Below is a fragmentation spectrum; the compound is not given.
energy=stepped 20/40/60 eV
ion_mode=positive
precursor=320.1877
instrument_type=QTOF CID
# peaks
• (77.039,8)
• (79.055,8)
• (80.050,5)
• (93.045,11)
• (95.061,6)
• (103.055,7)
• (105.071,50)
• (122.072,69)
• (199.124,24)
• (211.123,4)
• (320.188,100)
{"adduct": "[M+H]+", "formula": "C19H21N5", "groups": "aniline nitrogen; benzene ring; imidazole; pyrimidine", "smiles": "Cc1ccnc(N2CCc3c(ncn3CCc3ccccc3)C2)n1"}
